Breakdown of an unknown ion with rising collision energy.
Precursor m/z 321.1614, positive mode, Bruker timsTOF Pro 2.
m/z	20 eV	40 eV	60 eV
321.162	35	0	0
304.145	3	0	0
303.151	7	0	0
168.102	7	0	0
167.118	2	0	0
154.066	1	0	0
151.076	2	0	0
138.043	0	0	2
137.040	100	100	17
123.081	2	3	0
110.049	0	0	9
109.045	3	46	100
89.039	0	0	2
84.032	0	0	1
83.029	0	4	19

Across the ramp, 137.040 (C8H6FO+) is the base peak at the low end and 109.045 (C7H6F+) at the high end.
{"adduct": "[M+H]+", "formula": "C17H21FN2O3", "smiles": "Cc1c(F)cccc1C(=O)NC1CCC(=O)NC1C1CCCO1"}
